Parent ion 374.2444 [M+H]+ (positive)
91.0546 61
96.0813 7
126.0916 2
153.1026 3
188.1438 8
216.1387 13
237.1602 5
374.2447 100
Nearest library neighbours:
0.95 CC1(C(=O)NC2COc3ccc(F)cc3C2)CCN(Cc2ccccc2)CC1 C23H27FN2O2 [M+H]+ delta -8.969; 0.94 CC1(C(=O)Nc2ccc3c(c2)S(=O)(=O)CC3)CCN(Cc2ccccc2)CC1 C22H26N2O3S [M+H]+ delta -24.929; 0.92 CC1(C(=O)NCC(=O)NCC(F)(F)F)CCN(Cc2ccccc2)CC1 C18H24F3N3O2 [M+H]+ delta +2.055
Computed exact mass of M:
373.2365
Formulas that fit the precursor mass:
C12H33FN7O3P (+1.3 ppm), C21H31N3O3 (+1.6 ppm), C18H35ClF3NO (+3.2 ppm), C17H35F3NO2P (+3.7 ppm), C15H32N7O2P (+4.3 ppm); 29 CHNOPSFCl formulas within 10 ppm
From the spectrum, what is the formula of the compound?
C21H31N3O3
Determine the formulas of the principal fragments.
216.1387 C14H18NO+, 188.1438 C13H18N+, 91.0546 C7H7+
Which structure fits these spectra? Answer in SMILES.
CC1(C(=O)NCC2(C(N)=O)CCOCC2)CCN(Cc2ccccc2)CC1
Identity:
1-benzyl-N-[(4-carbamoyloxan-4-yl)methyl]-4-methylpiperidine-4-carboxamide
Which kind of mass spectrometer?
Bruker timsTOF Pro 2
Energy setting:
20/40/60 eV combined
CCS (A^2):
194.1
